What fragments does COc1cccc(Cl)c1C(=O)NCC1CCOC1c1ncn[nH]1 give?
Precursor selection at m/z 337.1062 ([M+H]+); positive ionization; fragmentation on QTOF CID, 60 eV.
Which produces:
75.0234  17%, 77.0390  18%, 111.0005  36%, 122.0720  6%, 125.9877  100%, 138.9969  12%, 153.9824  63%, 169.0057  93%
CCS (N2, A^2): 174.5
